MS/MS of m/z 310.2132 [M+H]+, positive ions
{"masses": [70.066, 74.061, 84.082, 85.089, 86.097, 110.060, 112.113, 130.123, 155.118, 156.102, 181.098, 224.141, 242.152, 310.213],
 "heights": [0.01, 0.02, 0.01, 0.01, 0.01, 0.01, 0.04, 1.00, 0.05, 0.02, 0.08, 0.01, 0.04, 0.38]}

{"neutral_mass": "309.2052", "formula": "C16H27N3O3", "rdbe": "5", "smiles": "C(C)C1(C)CN(C(=O)NCCCc2c(C)noc2C)CCO1", "instrument": "Bruker timsTOF Pro 2", "collision_energy": "20/40/60 eV combined", "ccs": "172.2"}
